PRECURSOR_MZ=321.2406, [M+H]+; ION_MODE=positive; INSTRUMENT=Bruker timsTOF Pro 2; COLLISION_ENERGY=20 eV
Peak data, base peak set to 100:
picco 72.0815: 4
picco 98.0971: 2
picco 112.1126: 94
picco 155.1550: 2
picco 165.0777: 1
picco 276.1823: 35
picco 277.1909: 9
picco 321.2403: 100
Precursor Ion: C16H29N6O+
Neutral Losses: C2H7N (dimethylamine or ethylamine) to 276.1823
Formula: C16H28N6O
Rdbe: 6
Groups: amide; tertiary amine; pyrrolidine; pyrimidine
Name: 4-amino-N-[2-(dimethylamino)ethyl]-N-[(1-ethylpyrrolidin-2-yl)methyl]pyrimidine-5-carboxamide
Smiles: C1CCC(CN(CCN(C)C)C(=O)c2cncnc2N)N1CC
